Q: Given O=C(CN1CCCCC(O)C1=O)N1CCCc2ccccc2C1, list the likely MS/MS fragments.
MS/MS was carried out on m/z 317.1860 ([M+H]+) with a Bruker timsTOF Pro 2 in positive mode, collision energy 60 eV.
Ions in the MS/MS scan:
mz = [67.055, 70.066, 77.040, 79.055, 84.082, 85.066, 86.098, 96.081, 103.054, 105.070, 114.092, 131.086, 142.087, 148.112, 170.082]
rel_int = [12, 41, 3, 4, 2, 68, 4, 14, 3, 57, 100, 2, 5, 2, 2]
assignment = ["C5H7+", "C4H8N+", "C6H5+", "C6H7+", "C5H10N+", "C5H9O+", "C5H12N+", "C6H10N+", "C8H7+", "C8H9+", "C6H12NO+", "C10H11+", "C7H12NO2+", "C10H14N+", "C8H12NO3+"]
Collision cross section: 171.7
